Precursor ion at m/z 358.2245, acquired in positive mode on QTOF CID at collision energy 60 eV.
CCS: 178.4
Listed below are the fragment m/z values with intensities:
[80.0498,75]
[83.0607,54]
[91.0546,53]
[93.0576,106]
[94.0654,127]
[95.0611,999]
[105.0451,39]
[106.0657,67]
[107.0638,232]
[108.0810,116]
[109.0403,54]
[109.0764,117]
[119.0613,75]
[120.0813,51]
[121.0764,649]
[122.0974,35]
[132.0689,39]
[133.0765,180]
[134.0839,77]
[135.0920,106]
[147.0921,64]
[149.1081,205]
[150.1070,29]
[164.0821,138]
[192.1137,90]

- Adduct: [M+H]+
- Formula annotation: C19H27N5O2
- Suggested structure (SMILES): Cn1cc(C2OCCCC2C(=O)N2CCC(c3ccnn3C)CC2)cn1
